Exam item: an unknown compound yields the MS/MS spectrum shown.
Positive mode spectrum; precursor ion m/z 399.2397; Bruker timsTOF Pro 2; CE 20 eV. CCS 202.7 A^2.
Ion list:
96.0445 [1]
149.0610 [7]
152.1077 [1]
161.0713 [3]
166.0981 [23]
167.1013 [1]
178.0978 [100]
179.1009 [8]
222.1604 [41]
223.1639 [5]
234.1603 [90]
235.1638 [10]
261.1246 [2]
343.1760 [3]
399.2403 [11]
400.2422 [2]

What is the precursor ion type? [M+H]+. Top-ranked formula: C22H30N4O3. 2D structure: COCc1ccc(C(=O)NCC2CC(=O)N(C(C)(C)C)C2c2cnn(C)c2)cc1.
